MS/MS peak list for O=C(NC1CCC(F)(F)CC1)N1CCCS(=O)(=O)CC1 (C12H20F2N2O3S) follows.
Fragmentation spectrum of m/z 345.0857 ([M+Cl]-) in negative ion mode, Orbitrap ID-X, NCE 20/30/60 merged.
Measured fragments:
High, > 30 %: [345.085]
Mid, 5–30 %: [309.108; 280.984; 148.043; 63.962]
